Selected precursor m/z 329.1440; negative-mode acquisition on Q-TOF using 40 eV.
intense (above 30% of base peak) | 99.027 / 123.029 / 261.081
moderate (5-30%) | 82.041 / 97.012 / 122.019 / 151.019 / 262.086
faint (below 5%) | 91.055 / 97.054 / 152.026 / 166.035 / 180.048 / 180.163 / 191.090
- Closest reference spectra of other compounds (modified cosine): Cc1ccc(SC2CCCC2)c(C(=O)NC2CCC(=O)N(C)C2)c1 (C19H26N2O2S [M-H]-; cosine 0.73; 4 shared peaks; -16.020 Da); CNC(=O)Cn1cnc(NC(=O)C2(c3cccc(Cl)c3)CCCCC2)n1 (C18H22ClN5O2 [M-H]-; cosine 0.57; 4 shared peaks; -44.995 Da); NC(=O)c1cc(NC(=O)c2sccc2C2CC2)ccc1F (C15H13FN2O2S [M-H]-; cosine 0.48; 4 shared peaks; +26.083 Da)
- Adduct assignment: [M-H]-
- what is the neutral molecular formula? C17H22N4OS
- Assign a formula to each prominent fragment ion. 261.081 C12H13N4OS-, 123.029 C7H7S-, 99.027 C5H7S-
- Sum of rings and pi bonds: 9
- Inferred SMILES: Cc1ccc(SC2CCCC2)c(C(=O)NCc2ncnn2C)c1
